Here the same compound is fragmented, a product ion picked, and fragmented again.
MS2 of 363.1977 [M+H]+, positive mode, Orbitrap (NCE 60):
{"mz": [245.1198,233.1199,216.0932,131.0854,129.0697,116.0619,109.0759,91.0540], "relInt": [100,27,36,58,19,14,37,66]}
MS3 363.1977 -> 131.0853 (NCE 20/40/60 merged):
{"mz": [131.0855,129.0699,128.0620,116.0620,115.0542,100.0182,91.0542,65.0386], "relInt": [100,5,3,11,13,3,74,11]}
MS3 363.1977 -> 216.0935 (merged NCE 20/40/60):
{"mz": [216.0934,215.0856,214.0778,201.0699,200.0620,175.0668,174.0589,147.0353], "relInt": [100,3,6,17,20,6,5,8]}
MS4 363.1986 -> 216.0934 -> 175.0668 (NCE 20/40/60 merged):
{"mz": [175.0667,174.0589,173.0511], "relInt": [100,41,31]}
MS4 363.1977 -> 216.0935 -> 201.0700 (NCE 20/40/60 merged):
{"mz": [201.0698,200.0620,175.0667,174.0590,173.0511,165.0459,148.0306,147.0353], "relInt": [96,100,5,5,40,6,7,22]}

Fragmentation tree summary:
C22H24FN4+ -(C12H13FN4)-> C10H11+
C22H24FN4+ -(C10H13N)-> C12H11FN3+ -(C2H3N)-> C10H8FN2+
C22H24FN4+ -(C10H13N)-> C12H11FN3+ -(CH3)-> C11H8FN3+
Elemental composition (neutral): C22H23FN4
Classification: Organoheterocyclic compounds > Tetrahydroisoquinolines
Known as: Revaprazan
Any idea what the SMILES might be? Cc1nc(Nc2ccc(F)cc2)nc(N2CCc3ccccc3C2C)c1C
